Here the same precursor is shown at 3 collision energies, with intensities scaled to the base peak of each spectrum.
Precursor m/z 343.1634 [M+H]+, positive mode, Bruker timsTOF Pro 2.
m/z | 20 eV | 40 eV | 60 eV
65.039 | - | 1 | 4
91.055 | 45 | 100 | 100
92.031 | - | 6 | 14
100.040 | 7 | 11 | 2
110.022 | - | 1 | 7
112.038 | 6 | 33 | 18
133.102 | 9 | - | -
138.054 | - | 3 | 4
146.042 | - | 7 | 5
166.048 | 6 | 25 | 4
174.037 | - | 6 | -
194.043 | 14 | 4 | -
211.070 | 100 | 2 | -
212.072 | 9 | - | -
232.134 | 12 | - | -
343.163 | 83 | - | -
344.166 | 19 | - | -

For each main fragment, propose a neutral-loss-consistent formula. 232.134 C14H18NO2+; 211.070 C7H10F3N2O2+; 194.043 C7H7F3NO2+; 166.048 C6H7F3NO+; 112.038 C3H5F3N+; 100.040 C4H6NO2+; 92.031 C3H4F2N+
Proposed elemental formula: C17H21F3N2O2
Library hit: 5-oxo-N-(4-phenylbutan-2-yl)-1-(2,2,2-trifluoroethyl)pyrrolidine-3-carboxamide
Please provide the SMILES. CC(CCc1ccccc1)NC(=O)C1CC(=O)N(CC(F)(F)F)C1
